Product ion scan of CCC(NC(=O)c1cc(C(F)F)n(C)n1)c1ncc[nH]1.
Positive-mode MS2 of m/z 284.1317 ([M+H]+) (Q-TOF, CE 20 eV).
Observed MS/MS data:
**> 30 %** 109.0768,284.1321
**5–30 %** 159.0377,176.0642
**≤ 5 %** 267.1066
